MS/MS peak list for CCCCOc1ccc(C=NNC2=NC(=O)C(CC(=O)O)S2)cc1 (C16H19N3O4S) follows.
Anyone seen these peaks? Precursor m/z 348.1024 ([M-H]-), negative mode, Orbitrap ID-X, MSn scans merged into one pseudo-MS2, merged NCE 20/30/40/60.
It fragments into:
57.9754 39 CNS-
70.0296 27
118.0298 100 C7H4NO-
188.0592 45 C10H8N2O2-
245.1295 28
250.1015 15 C12H16N3OS-
304.1120 35 C15H18N3O2S-
348.1021 25 C16H18N3O4S-
